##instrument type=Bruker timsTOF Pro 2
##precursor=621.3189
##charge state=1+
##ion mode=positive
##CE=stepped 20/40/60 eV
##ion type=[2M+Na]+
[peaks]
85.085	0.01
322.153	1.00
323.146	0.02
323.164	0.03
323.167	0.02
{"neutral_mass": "299.1634", "formula": "C17H21N3O2"}
